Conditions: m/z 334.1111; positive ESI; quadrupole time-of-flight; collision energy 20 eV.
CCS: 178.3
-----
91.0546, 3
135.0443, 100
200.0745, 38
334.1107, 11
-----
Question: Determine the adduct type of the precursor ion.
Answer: [M+H]+
Question: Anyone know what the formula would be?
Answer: C17H19NO4S
Question: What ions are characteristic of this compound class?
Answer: 91.0546 = benzyl/tropylium
Question: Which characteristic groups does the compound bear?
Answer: amide; sulfone; phenol; benzene ring
Question: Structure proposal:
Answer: Cc1ccc(O)c(C(=O)NCCS(=O)(=O)Cc2ccccc2)c1
